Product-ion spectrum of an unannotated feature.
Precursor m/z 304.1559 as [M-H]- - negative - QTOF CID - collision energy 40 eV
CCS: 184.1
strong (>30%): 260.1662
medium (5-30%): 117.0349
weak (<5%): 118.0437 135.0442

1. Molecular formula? C17H23NO4
2. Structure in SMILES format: CC1(C)CN(C(=O)Cc2ccc(C(=O)O)cc2)CC(C)(C)O1
